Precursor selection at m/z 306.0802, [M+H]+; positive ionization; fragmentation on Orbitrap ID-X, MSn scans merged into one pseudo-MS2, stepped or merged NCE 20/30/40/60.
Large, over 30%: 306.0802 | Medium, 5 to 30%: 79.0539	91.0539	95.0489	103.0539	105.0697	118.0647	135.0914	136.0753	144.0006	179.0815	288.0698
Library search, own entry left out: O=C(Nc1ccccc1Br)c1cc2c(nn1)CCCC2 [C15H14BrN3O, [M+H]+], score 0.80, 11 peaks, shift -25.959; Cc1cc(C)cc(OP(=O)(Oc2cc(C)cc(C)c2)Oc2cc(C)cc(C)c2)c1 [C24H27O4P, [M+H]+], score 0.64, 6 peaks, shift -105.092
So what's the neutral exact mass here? 305.0731
Candidate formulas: C15H13ClFN3O (-0.6 ppm), C9H21Cl2N3O2S (-0.8 ppm), C12H16FNO5S (-1.3 ppm), C12H14ClF2N3O2 (-4.4 ppm); 23 CHNOPSFCl formulas within 5 ppm
Neutral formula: C15H13ClFN3O
Best-matching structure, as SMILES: O=C(Nc1ccc(Cl)c(F)c1)c1cc2c(nn1)CCCC2
